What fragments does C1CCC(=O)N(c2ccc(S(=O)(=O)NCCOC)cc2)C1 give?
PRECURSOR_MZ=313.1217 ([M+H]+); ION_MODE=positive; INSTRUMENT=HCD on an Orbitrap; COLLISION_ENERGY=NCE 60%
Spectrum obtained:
dominant (> 30 %): 174.091
intermediate (5–30 %): 82.065 78.033 105.044 118.065
minor (≤ 5 %): 190.086 147.080 55.054
